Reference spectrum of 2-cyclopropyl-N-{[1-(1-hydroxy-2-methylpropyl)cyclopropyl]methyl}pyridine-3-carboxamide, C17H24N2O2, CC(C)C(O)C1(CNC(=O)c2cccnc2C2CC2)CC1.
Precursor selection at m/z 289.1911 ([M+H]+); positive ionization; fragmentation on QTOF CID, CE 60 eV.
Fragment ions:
78.0343/3[C5H4N+]  79.0546/4[C6H7+]  89.0392/4[C7H5+]  90.0466/6[C7H6+]  91.0548/50[C7H7+]  92.0524/9  116.0501/4[C8H6N+]  117.0583/100[C8H7N+]  118.0657/57[C8H8N+]  120.0820/2[C8H10N+]  128.0510/5[C9H6N+]  130.0655/3[C9H8N+]  145.0533/3[C9H7NO+]  145.0772/5[C9H9N2+]  146.0612/32[C9H8NO+]
